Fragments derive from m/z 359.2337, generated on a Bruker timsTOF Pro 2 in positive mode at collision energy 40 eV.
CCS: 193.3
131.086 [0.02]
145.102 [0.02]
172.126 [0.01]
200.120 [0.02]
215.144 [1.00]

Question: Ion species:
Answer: [M+H]+
Question: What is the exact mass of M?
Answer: 358.2256
Question: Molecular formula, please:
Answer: C21H30N2O3
Question: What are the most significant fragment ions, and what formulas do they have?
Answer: 215.144 C15H19O+
Question: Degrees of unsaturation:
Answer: 8
Question: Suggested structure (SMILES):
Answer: CC1(C)CCC(C)(C)c2cc(C(=O)N3CCOCC3CC(N)=O)ccc21
